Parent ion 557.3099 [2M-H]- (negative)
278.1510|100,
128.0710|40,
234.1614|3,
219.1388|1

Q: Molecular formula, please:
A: C14H21N3O3
Q: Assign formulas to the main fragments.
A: 278.1510 C14H20N3O3-, 128.0710 C6H10NO2-
Q: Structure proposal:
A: Cc1nn(C)c(C)c1CC(=O)N1CCC(C(=O)O)CC1
Q: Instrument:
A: Bruker timsTOF Pro 2
Q: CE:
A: stepped 20/40/60 eV
Q: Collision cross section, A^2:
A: 233.9
